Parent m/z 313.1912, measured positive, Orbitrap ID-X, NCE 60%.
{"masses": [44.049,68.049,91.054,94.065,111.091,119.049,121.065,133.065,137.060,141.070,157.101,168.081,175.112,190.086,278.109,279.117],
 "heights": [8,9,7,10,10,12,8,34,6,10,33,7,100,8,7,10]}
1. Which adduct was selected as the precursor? [M+H]+
2. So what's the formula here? C19H24N2O2
3. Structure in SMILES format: CC1(C)CCc2cc(CC(=O)NCCn3cccc3)ccc2O1
